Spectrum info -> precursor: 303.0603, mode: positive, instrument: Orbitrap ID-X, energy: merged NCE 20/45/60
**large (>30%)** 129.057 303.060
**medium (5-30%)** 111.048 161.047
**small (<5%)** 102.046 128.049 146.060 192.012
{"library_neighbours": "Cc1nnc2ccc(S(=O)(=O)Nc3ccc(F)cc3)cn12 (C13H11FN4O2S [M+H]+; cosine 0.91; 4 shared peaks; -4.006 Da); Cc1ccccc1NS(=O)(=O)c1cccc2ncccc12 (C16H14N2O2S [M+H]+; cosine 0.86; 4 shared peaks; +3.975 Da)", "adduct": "[M+H]+", "candidate_formulas": "C9H10F4N2O5 (+1.5 ppm), C15H11FN2O2S (+1.6 ppm), C13H16FO3PS (-3.8 ppm); 29 CHNOPSFCl formulas within 5 ppm", "formula": "C15H11FN2O2S", "fragments": "129.057 C9H7N+", "smiles": "O=S(=O)(Nc1cccc(F)c1)c1ccc2ncccc2c1", "name": "N-(3-fluorophenyl)quinoline-6-sulfonamide"}
